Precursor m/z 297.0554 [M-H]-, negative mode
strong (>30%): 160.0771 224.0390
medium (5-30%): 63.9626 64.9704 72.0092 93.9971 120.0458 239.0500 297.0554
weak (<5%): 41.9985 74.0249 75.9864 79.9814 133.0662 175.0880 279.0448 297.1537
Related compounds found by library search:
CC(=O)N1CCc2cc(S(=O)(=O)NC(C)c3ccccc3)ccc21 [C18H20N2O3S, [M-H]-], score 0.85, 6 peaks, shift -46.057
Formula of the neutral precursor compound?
C12H14N2O5S
Can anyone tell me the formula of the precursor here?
C12H13N2O5S-
Give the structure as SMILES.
C(NS(=O)(=O)C1CN(C(=O)c2ccccc2)C1)C(=O)O
Instrument:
Orbitrap ID-X
Collision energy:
NCE 30
